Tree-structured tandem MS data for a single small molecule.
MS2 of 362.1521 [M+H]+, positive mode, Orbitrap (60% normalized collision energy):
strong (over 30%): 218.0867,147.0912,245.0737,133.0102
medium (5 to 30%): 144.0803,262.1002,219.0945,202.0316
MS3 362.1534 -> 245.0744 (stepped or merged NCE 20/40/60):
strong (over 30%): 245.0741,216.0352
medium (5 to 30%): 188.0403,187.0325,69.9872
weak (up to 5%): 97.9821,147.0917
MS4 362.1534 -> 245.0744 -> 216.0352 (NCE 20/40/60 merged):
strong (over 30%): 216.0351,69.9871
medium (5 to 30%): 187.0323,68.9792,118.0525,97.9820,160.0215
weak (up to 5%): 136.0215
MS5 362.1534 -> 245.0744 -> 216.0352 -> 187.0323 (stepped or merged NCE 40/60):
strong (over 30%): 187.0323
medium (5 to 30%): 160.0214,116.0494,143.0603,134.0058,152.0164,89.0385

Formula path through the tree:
C18H24N3O3S+ -(C5H11NO2)-> C13H13N2OS+ -(C2H5)-> C11H8N2OS+ -(CHO)-> C10H7N2S+
Give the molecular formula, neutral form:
C18H23N3O3S
Annotated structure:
CCCc1cc(-c2nc(CC(=O)NC(C(=O)O)C(C)C)cs2)ccn1
